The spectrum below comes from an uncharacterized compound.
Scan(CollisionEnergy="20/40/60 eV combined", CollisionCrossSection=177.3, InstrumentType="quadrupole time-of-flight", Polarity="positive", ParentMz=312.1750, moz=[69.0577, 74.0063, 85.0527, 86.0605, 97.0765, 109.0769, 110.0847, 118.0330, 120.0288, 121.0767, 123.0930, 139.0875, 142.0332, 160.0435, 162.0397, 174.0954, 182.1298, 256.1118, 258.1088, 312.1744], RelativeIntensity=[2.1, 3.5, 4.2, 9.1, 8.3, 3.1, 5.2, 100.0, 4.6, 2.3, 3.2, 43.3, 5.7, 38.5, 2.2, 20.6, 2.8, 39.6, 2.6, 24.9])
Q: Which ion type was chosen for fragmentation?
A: [M+H]+
Q: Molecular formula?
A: C15H25N3O2S
Q: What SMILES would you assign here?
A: O=C(CSC(C)(C)C)N1CCOCC1c1c(C)n[nH]c1C
